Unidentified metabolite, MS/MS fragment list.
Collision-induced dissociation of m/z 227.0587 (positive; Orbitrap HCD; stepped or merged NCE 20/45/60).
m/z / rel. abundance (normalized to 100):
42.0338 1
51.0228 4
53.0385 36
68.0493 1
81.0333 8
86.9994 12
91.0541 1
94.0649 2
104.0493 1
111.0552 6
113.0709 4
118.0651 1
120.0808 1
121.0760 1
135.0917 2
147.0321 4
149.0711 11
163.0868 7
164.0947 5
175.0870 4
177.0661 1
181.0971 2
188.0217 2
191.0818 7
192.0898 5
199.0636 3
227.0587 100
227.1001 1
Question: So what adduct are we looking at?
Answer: [M+H]+
Question: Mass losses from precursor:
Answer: CO (carbon monoxide) to 199.0636, Cl (a chlorine radical) to 192.0898, ClH (hydrogen chloride) to 191.0818
Question: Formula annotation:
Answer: C10H11ClN2O2
Question: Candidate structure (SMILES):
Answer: Cc1c(C)n2c(CCl)c(C)c(=O)n2c1=O
Question: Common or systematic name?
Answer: Monochlorobimane
